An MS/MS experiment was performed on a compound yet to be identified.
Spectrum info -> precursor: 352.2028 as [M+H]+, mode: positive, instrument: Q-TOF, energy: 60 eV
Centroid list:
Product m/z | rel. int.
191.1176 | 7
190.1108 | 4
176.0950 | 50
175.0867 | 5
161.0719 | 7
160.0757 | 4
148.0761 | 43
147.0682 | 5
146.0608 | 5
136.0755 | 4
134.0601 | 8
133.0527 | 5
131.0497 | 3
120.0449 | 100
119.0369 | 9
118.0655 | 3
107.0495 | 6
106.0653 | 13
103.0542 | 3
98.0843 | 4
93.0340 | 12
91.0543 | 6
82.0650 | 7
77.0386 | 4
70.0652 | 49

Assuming [M+H]+, what neutral mass results? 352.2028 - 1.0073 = 351.1955 Da.
31 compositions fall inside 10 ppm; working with C21H25N3O2 (+2.4 ppm; RDBE 11).
My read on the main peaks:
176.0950 C10H12N2O+, loss of C11H14NO
148.0761 C9H10NO+, loss of C12H16N2O
120.0449 C7H6NO+, loss of C14H20N2O
119.0369 C7H5NO+, loss of C14H21N2O
106.0653 C7H8N+, loss of C14H18N2O2
93.0340 C6H5O+, loss of C15H21N3O
70.0652 C4H8N+, loss of C17H18N2O2
Putative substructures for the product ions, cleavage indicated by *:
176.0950 *N1CCN(c2ccccc2O)CC1
93.0340 *c1ccccc1O
Correct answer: O=C(CN1CCN(c2ccccc2O)CC1)N1CCCc2ccccc21 with formula C21H25N3O2
